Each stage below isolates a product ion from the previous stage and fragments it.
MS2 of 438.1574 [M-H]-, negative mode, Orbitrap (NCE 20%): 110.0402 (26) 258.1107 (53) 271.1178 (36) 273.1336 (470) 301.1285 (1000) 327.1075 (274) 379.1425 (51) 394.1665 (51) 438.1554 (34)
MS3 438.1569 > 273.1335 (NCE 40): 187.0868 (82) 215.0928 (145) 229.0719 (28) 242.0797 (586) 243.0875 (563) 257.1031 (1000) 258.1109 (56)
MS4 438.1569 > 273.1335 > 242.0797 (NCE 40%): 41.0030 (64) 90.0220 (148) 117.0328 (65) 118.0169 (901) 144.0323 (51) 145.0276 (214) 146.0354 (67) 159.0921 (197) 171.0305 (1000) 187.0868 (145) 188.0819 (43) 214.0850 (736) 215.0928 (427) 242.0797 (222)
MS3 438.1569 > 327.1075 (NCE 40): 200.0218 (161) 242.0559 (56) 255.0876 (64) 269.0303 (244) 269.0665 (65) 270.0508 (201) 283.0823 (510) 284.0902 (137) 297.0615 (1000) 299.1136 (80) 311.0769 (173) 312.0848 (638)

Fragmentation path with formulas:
C22H21FN5O4- -(C8H4FNO2)-> C14H17N4O2- -(C2H7)-> C12H10N4O2-
FORMULA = C22H22FN5O4
SMILES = CCCc1nc2c3cc(OC)c(OC)cc3n(CC(=O)Nc3ccc(F)cc3)c(=O)n2n1
